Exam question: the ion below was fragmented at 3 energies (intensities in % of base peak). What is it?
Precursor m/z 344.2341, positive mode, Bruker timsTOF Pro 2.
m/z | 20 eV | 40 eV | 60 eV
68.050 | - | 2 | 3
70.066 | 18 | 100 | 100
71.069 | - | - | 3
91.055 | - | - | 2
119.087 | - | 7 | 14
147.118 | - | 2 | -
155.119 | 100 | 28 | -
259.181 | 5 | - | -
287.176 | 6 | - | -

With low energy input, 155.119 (C8H15N2O+) is the prominent product ion; with high energy input, 70.066 (C4H8N+) is.
adduct: [M+H]+
fragments: 155.119 C8H15N2O+, 119.087 C9H11+, 70.066 C4H8N+
formula: C20H29N3O2
smiles: Cc1ccc(CC(C)NC(=O)N2CCCC2C(=O)NC2CC2)c(C)c1
name: N2-cyclopropyl-N1-[1-(2,4-dimethylphenyl)propan-2-yl]pyrrolidine-1,2-dicarboxamide
